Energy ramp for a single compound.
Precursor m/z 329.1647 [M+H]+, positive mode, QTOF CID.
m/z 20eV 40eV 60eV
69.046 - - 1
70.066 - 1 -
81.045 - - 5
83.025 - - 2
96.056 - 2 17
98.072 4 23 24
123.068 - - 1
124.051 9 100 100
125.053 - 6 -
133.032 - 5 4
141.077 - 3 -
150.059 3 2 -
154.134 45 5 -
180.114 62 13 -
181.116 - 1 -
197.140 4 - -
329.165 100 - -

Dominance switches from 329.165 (C14H25N4O3S+) to 124.051 (C5H6N3O+) across the collision energy range.
FORMULA	C14H24N4O3S
SMILES	S1(=O)(=O)CCC(C)(NC(=O)Nc2cc(C)n(C(C)CC)n2)C1
